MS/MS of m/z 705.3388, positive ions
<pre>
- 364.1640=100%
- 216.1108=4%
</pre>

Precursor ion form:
[2M+Na]+
Neutral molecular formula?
C19H23N3O3
What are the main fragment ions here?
364.1640 C19H23N3NaO3+; 216.1108 C10H15N3NaO+
Resolved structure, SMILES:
Cc1ccc(CC(=O)N2CCCC(c3noc(C4CC4)n3)C2)cc1O
Instrument:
Bruker timsTOF Pro 2
Energy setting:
60 eV
Collision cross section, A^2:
255.3
